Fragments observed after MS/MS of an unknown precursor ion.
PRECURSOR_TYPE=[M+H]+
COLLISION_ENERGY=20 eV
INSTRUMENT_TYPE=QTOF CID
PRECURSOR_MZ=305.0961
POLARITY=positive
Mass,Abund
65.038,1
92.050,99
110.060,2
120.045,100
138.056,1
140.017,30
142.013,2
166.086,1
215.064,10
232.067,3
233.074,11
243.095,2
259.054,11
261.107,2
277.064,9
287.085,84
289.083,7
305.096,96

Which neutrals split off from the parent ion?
H2O (water) to 287.085; C2H4 (ethylene) to 277.064; C2H6O (ethanol) to 259.054
Deduce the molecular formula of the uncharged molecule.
C15H16N2O3S
SMILES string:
CCOC(=O)c1sc(NC(=O)c2cccc(C)n2)cc1C
